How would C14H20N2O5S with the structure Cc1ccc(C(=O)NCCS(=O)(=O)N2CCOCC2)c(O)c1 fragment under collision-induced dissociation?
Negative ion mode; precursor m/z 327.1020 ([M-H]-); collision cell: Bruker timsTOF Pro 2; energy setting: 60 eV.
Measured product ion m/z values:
strong (>30%): 105.034 [C7H5O-] 107.050 [C7H7O-] 132.046 [C8H6NO-]
medium (5-30%): 63.962 [O2S-] 64.970 [HO2S-] 90.034 [C6H4N-] 92.027 [C6H4O-] 120.013 [C3H6NO2S-] 150.022 [C4H8NO3S-] 150.056 [C8H8NO2-]
weak (<5%): 78.986 [CH3O2S-] 106.043 [C7H6O-]
Collision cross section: 170.9
